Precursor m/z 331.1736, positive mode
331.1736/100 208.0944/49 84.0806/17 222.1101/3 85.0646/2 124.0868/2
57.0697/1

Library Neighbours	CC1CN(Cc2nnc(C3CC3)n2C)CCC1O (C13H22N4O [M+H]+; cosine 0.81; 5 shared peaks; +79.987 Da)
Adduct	[M+H]+
Candidate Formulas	C17H27FO3S (-0.5 ppm), C15H21F3N4O (-1.3 ppm), C16H26O7 (-4.6 ppm); 22 CHNOPSFCl formulas within 5 ppm
Formula	C15H21F3N4O
Fragments	208.0944 C9H13F3NO+, 84.0806 C5H10N+
Smiles	Cc1cnc(N(C)C2CCCN(C(=O)CCC(F)(F)F)C2)nc1
Instrument	Orbitrap ID-X
Collision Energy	NCE 20%
